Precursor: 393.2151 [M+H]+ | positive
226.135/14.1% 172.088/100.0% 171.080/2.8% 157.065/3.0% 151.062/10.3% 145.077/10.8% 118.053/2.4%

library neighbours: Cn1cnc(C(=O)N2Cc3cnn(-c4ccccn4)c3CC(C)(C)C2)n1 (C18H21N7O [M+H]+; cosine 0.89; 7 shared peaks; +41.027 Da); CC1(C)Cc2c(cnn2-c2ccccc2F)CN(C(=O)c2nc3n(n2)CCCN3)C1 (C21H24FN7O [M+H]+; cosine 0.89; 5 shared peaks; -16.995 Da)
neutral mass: 392.2073
formula: C20H24N8O
smiles: CC1(C)Cc2c(cnn2-c2ccccn2)CN(C(=O)c2nc3n(n2)CCCN3)C1
instrument: Bruker timsTOF Pro 2
collision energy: 40 eV
ccs: 194.3
